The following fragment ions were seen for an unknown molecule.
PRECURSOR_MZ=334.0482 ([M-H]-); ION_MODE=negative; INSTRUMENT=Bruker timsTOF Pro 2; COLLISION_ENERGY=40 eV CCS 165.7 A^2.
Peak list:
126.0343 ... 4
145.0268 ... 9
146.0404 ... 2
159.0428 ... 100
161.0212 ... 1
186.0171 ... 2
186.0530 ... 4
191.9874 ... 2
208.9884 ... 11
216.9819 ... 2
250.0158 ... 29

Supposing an [M-H]- ion, M works out to 334.0482 + 1.0073 = 335.0555 Da.
Formula: C12H12F3N3O3S, +1.0 ppm, RDBE 7 (one of 94 candidates at 10 ppm).
Can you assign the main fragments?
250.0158 C9H7F3NO2S-, loss of C3H4N2O
145.0268 C7H4F3-, loss of C5H7N3O3S
Substructure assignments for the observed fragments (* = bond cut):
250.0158 *C(C)NS(=O)(=O)c1cccc(C(F)(F)F)c1
145.0268 *c1cccc(C(F)(F)F)c1
Top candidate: N-[1-(3-methyl-1,2,4-oxadiazol-5-yl)ethyl]-3-(trifluoromethyl)benzene-1-sulfonamide, C12H12F3N3O3S, SMILES Cc1noc(C(C)NS(=O)(=O)c2cccc(C(F)(F)F)c2)n1
